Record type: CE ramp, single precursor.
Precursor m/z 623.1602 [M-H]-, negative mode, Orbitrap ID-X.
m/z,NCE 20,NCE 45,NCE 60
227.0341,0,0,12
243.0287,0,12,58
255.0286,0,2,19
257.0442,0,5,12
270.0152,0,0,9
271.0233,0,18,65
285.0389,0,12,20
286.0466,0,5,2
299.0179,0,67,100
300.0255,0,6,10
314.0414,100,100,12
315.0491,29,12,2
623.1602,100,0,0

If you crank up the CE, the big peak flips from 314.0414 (C16H10O7-) to 299.0179 (C15H7O7-).
Annotated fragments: 315.0491 C16H11O7-, 314.0414 C16H10O7-, 299.0179 C15H7O7-, 285.0389 C15H9O6-, 271.0233 C14H7O6-, 257.0442 C14H9O5-, 255.0286 C14H7O5-
Formula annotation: C28H32O16
To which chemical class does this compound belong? Phenylpropanoids and polyketides > Flavonoids > Flavonoid glycosides
Deduced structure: COc1cc(-c2oc3cc(O)cc(O)c3c(=O)c2OC2OC(CO)C(O)C(O)C2OC2OC(C)C(O)C(O)C2O)ccc1O
Compound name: Isorhamnetin 3-neohesperidoside
In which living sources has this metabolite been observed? Calendula officinalis, Zea mays
